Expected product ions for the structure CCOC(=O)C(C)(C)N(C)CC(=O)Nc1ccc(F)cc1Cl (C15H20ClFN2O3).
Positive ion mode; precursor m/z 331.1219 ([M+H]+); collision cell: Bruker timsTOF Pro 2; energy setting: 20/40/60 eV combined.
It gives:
{"mz": [84.0811,87.0808,112.0761,130.1231,158.0174,158.1181,217.0543,257.0858,331.1226], "intensity": [27,2,4,36,2,100,3,62,37]}
CCS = 178.7
